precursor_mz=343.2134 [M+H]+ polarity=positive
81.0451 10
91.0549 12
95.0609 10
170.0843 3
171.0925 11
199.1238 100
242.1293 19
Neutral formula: C19H26N4O2. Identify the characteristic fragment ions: 91.0549 = benzyl/tropylium. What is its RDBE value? 9. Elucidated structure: O=C(NCc1nccn1CCCc1ccccc1)NCC1CCCO1. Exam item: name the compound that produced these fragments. 3-[(oxolan-2-yl)methyl]-1-{[1-(3-phenylpropyl)-1H-imidazol-2-yl]methyl}urea. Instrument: Bruker timsTOF Pro 2. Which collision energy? 40 eV. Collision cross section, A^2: 182.9.
